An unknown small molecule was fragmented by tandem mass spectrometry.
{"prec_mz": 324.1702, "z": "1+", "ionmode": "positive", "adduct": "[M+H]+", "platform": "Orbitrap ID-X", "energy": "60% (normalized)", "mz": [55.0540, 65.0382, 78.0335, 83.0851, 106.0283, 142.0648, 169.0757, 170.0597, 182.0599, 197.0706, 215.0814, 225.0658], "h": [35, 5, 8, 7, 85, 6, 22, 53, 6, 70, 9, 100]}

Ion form [M+H]+; neutral M computed as 324.1702 - 1.0073 = 323.1629.
Accurate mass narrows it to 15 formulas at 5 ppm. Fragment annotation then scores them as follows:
C9H19F2N9O2 -0.2 ppm, 79%
C19H21N3O2 -1.4 ppm, 100%
C10H23FN7O2P -1.7 ppm, 78%
C11H23ClFN7O -2.3 ppm, 57%
C19H21N3O2 is favoured by the fragmentation data (-1.4 ppm; RDBE 11).
Working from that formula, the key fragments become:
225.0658 C13H9N2O2+, loss of C6H13N
215.0814 C12H11N2O2+, loss of C7H11N
197.0706 C12H9N2O+, loss of C7H13NO
170.0597 C11H8NO+, loss of C8H14N2O
169.0757 C11H9N2+, loss of C8H13NO2
106.0283 C6H4NO+, loss of C13H18N2O
83.0851 C6H11+, loss of C13H11N3O2
78.0335 C5H4N+, loss of C14H18N2O2
55.0540 C4H7+, loss of C15H15N3O2
Q: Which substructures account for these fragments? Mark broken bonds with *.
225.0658 *C(=O)c1cccc(NC(=O)c2cccnc2)c1
197.0706 *c1cccc(NC(=O)c2cccnc2)c1
106.0283 *C(=O)c1cccnc1
83.0851 *C1CCCCC1
The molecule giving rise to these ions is O=C(Nc1cccc(C(=O)NC2CCCCC2)c1)c1cccnc1 (C19H21N3O2).
